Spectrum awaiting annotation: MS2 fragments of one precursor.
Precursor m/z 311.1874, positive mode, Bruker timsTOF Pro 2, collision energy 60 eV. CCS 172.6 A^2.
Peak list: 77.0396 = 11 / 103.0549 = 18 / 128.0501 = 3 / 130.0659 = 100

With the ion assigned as [M+H]+, the free molecule has mass 311.1874 - 1.0073 = 310.1801.
At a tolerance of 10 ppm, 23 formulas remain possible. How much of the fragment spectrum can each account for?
C15H23FN4O2 -1.2 ppm, 97%
C18H22N4O +2.5 ppm, 100%
C11H19FN10 +7.4 ppm, 100%
Spectrum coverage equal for C18H22N4O and C11H19FN10. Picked C18H22N4O, +2.5 ppm, RDBE 10.
Consistent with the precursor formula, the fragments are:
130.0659 C9H8N+, loss of C9H15N3O
128.0501 C9H6N+, loss of C9H17N3O
77.0396 C6H5+, loss of C12H18N4O; phenyl
The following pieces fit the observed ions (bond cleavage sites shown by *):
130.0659 *Cc1cccc2cc[nH]c12
128.0501 *Cc1cccc2cc[nH]c12
Identity: rac-(1R,2R)-2-{[(1H-indol-7-yl)methyl]amino}-4-[(1H-pyrazol-1-yl)methyl]cyclopentan-1-ol, C18H22N4O, structure OC1CC(Cn2cccn2)CC1NCc1cccc2cc[nH]c12.
